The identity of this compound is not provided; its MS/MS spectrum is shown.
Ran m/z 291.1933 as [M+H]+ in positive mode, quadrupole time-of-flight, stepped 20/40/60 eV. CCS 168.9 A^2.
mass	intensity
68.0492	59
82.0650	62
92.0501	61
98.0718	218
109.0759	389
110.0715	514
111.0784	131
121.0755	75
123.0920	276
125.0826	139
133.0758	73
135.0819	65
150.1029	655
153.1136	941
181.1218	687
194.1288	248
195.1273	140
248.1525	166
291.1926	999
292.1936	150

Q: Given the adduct [M+H]+, what is the neutral mass? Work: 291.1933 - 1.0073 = 290.1860 Da.
Q: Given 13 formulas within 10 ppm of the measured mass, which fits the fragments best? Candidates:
C14H22N6O +1.8 ppm, 93%
C11H23FN6O2 -2.2 ppm, 75%
C12H27N4O2P -3.9 ppm, 71%
C11H26N6OS -9.8 ppm, 54%
With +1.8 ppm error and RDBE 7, C14H22N6O fits the fragments better than the alternatives.
The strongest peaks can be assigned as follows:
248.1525 C12H18N5O+, loss of C2H5N
195.1273 C9H15N4O+, loss of C5H8N2
194.1288 C10H16N3O+, loss of C4H7N3
153.1136 C7H13N4+, loss of C7H10N2O
150.1029 C8H12N3+, loss of C6H11N3O
123.0920 C7H11N2+, loss of C7H12N4O
110.0715 C5H8N3+, loss of C9H15N3O
109.0759 C6H9N2+, loss of C8H14N4O
98.0718 C4H8N3+, loss of C10H15N3O
Give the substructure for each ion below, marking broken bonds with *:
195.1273 *C1COCCN1Cc1n[nH]c(CC)n1
194.1288 *CN1CCOCC1c1c(C)n[nH]c1C
153.1136 *CCN(*)Cc1n[nH]c(CC)n1
123.0920 *CC(*)c1c(C)n[nH]c1C
Compound: CCc1nc(CN2CCOCC2c2c(C)n[nH]c2C)n[nH]1; Formula: C14H22N6O
